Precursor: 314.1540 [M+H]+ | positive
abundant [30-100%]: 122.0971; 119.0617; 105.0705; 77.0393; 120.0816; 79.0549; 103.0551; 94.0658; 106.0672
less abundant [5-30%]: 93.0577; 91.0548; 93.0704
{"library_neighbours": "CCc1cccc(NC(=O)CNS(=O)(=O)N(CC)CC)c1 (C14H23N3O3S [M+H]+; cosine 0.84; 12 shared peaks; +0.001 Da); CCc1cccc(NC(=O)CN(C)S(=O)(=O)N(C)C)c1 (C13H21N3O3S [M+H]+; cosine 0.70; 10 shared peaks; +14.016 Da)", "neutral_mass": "313.1460", "candidate_formulas": "C14H23N3O3S (+2.3 ppm), C13H25ClFNO4 (+3.5 ppm), C8H24N7O2PS (+5.6 ppm), C11H19N7O4 (-10.0 ppm); 33 CHNOPSFCl formulas within 10 ppm", "formula": "C14H23N3O3S", "fragments": "122.0971 C8H12N+, 120.0816 C8H10N+, 119.0617 C7H7N2+, 105.0705 C8H9+, 103.0551 C8H7+, 94.0658 C6H8N+, 79.0549 C6H7+, 77.0393 C6H5+", "groups": "amide, sulfonamide, benzene ring", "name": "N-(3-ethylphenyl)-2-{[methyl(propan-2-yl)sulfamoyl]amino}acetamide", "smiles": "CCc1cccc(NC(=O)CNS(=O)(=O)N(C)C(C)C)c1", "instrument": "Bruker timsTOF Pro 2", "collision_energy": "60 eV", "ccs": "175.5"}
